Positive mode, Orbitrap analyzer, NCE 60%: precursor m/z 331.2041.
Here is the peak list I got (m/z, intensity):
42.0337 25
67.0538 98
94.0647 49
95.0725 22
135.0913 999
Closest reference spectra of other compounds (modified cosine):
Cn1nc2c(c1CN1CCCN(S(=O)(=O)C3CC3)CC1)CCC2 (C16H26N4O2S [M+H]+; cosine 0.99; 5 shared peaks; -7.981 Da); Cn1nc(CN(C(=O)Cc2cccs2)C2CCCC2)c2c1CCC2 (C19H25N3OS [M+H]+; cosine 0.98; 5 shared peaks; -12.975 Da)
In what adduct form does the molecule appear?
[M+H]+
Neutral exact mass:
330.1968
Which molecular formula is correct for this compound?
C17H23FN6
Resolved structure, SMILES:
c1(F)c(C)ncnc1N1CCN(Cc2c3c(nn2C)CCC3)CC1
